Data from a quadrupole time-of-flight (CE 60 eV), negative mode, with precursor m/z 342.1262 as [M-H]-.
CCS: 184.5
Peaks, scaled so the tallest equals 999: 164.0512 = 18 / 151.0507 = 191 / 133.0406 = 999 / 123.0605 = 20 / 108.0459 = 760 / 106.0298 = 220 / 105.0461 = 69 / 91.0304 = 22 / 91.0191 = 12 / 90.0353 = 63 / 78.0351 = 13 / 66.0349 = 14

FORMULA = C18H18FN3O3
SMILES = Cc1ccc(C(=O)NC2CC(=O)N(C)C2c2ccc(F)cc2)c(=O)[nH]1
